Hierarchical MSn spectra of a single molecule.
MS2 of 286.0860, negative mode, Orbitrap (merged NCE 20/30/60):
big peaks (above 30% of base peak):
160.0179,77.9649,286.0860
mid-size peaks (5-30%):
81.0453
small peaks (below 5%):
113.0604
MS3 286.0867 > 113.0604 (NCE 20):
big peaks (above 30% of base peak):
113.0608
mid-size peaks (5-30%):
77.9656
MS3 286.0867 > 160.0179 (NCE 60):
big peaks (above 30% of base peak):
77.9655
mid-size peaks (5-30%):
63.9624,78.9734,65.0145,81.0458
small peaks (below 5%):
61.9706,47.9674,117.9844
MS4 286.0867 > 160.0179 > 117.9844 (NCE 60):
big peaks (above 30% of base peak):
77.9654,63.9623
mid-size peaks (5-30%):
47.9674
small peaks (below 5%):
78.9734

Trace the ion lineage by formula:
C11H16N3O4S- -(C5H7N3O2S)-> C6H9O2-
C11H16N3O4S- -(C7H10O2)-> C4H6N3O2S- -(C2H4N)-> C2H2N2O2S-
Adduct: [M-H]-
Formula: C11H17N3O4S
Smiles: Cn1cc(S(=O)(=O)NCC2(C(=O)O)CCCC2)cn1
